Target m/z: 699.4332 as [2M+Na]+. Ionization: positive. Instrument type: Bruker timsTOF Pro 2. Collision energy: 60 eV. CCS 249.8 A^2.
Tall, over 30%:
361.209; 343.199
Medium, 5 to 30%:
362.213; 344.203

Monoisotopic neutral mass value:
338.2206
Predicted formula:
C18H30N2O4
